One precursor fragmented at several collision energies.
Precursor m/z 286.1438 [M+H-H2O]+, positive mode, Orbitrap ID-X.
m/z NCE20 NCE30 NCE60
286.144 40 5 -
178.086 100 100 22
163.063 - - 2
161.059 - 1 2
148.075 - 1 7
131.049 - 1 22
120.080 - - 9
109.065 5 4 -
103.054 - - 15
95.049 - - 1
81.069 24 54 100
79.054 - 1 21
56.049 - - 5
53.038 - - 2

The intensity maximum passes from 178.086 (C10H12NO2+) at low energy to 81.069 (C6H9+) at high energy.
Q: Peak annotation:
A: 178.086 C10H12NO2+; 131.049 C9H7O+; 103.054 C8H7+; 81.069 C6H9+; 79.054 C6H7+
Q: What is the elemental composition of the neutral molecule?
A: C17H21NO4
Q: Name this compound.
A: N-(2-(benzo[d][1,3]dioxol-5-yl)-2-hydroxypropyl)cyclohex-3-enecarboxamide
Q: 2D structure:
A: CC(O)(CNC(=O)C1CC=CCC1)c1ccc2c(c1)OCO2
